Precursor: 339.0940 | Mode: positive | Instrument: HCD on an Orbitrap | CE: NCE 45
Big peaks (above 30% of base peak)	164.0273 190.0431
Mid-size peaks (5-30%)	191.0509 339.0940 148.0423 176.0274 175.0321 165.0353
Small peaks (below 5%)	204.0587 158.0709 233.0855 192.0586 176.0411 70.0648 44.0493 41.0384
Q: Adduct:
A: [M+H]+
Q: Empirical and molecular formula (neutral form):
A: C14H18N4O2S2
Q: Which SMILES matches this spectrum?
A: CN(CC1CN(c2ncnc3ccsc23)C1)S(=O)(=O)C1CC1
Q: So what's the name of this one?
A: N-methyl-N-[(1-{thieno[3,2-d]pyrimidin-4-yl}azetidin-3-yl)methyl]cyclopropanesulfonamide
